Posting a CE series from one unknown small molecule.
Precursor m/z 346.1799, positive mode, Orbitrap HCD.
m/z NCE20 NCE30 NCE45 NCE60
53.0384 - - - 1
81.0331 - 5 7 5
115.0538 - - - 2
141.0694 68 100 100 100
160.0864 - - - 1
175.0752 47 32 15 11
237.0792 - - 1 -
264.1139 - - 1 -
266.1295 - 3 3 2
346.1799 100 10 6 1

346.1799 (C23H24NO2+) dominates at low energy and 141.0694 (C11H9+) at high energy.
Q: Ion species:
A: [M+H]+
Q: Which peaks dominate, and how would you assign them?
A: 175.0752 C11H11O2+; 141.0694 C11H9+
Q: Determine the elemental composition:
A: C23H23NO2
Q: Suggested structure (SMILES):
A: CN(Cc1cccc2ccccc12)C(=O)c1ccc2c(c1)CC(C)(C)O2
